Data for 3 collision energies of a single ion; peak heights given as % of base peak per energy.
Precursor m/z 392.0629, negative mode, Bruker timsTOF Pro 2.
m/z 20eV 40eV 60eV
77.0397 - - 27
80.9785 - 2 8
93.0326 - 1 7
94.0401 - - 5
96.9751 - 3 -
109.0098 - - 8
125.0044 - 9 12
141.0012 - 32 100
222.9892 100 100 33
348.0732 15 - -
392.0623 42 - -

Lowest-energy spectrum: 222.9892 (C10H7O2S2-) on top. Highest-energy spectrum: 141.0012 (C6H5O2S-) on top.
What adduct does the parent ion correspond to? [M-H]-. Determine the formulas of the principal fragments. 348.0732 C17H18NO3S2-; 222.9892 C10H7O2S2-; 141.0012 C6H5O2S-; 77.0397 C6H5-. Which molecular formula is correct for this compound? C18H19NO5S2. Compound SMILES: CC1C(C(=O)O)CCCN1C(=O)c1ccc(S(=O)(=O)c2ccccc2)s1.
